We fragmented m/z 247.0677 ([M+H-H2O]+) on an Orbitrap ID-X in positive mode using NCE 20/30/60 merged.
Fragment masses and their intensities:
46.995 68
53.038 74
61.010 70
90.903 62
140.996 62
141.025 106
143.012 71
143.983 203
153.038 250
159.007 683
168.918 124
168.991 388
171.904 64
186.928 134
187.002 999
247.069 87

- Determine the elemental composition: C13H10F2N2O2
- Proposed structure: c12c(C(=O)O)nn(-c3ccc(F)c(F)c3)c1CCC2
- Identify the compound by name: 1-(3,4-difluorophenyl)-1H,4H,5H,6H-cyclopenta[c]pyrazole-3-carboxylic acid
